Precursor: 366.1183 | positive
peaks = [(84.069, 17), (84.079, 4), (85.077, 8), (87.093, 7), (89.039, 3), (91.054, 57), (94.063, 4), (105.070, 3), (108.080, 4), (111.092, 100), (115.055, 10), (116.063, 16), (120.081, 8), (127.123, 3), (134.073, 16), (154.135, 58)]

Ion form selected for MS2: [M+H]+
Neutral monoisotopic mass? 365.1103
What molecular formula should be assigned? C17H24BrN3O
Can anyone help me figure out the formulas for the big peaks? 154.135 C8H16N3+; 120.081 C8H10N+; 116.063 C9H8+; 115.055 C9H7+; 111.092 C6H11N2+; 87.093 C4H11N2+; 85.077 C4H9N2+; 84.069 C4H8N2+
Report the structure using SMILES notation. CC(CO)(c1ccc(Br)cc1)N1CCN(CCCC#N)CC1
Name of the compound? 4-{4-[2-(4-bromophenyl)-1-hydroxypropan-2-yl]piperazin-1-yl}butanenitrile
MS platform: Bruker timsTOF Pro 2
Which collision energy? 60 eV
Collision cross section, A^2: 178.9
